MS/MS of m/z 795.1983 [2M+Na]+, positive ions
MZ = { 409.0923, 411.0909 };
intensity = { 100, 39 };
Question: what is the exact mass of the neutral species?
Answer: 386.1033
Question: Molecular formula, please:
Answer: C20H19ClN2O4
Question: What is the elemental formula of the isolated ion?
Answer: C40H38Cl2N4NaO8+
Question: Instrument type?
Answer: Bruker timsTOF Pro 2
Question: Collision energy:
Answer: 20/40/60 eV combined
Question: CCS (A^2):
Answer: 262.0
